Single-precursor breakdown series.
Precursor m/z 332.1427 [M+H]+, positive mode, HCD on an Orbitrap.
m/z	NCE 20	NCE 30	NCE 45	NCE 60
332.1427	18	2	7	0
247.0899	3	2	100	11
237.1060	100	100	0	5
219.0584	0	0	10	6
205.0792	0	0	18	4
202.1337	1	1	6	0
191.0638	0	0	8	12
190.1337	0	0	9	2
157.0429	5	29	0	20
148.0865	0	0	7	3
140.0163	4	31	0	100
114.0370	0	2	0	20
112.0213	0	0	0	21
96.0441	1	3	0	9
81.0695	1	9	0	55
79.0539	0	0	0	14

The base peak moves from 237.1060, C12H17N2OS+, at the lowest energy to 140.0163, C6H6NOS+, at the highest.
formula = C17H21N3O2S
smiles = Cc1nc(C)c(C(=O)NC2CCC(Oc3ccccn3)CC2)s1
